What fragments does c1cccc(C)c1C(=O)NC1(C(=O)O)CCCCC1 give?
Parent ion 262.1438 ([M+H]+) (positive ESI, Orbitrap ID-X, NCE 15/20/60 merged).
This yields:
65.0383 3; 91.0539 66; 98.0961 17; 107.0488 2; 109.0645 13; 119.0488 100; 216.1382 5; 262.1434 6
